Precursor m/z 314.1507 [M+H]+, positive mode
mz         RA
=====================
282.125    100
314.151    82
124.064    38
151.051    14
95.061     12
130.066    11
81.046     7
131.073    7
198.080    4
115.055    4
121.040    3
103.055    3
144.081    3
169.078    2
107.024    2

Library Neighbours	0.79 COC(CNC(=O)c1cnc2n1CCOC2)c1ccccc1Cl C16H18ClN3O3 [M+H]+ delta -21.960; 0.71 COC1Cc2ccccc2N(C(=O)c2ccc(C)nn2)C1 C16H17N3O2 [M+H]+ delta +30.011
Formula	C17H19N3O3
Smiles	COC1c2ccccc2CC1NC(=O)c1cnc2n1CCOC2
Name	rac-N-[(1R,2S)-1-methoxy-2,3-dihydro-1H-inden-2-yl]-5H,6H,8H-imidazo[2,1-c][1,4]oxazine-3-carboxamide
Instrument	Bruker timsTOF Pro 2
Collision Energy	20/40/60 eV combined
Ccs	179.8
